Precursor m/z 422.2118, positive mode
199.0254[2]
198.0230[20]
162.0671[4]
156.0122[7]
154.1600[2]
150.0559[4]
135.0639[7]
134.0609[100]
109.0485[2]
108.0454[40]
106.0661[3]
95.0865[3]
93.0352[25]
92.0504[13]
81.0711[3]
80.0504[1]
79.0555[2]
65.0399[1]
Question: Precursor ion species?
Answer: [M+H]+
Question: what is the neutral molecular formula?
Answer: C21H31N3O4S
Question: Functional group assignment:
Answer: amide; sulfonamide; benzene ring; piperidine
Question: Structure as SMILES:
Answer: CN(CC(=O)N1CCC(C)C2CCCCC21)S(=O)(=O)c1ccc(NC(C)=O)cc1
Question: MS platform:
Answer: Bruker timsTOF Pro 2
Question: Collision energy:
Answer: 60 eV
Question: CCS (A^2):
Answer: 207.1
